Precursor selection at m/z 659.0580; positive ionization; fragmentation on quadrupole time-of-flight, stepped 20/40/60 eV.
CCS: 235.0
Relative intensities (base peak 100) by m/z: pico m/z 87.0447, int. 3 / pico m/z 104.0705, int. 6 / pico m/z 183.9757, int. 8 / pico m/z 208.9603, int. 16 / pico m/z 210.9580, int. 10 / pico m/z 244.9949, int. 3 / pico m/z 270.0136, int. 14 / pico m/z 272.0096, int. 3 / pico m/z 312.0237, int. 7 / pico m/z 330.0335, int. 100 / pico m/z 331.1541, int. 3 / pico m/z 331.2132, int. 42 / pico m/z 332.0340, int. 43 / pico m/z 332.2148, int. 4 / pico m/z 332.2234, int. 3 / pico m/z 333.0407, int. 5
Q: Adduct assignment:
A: [2M+H]+
Q: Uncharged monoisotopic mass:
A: 329.0263
Q: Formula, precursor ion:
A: C26H33Br2N2O8+
Q: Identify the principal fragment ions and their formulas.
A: 330.0335 C13H17BrNO4+, 270.0136 C11H13BrNO2+, 208.9603 C9H6BrO+
Q: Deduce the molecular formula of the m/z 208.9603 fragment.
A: C9H6BrO+
Q: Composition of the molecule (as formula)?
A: C13H16BrNO4
Q: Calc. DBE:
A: 6
Q: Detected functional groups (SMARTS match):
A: carboxylic acid; amide; methoxy; benzene ring; aryl bromide
Q: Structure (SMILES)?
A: COCCC(=O)NC(CC(=O)O)c1cccc(Br)c1
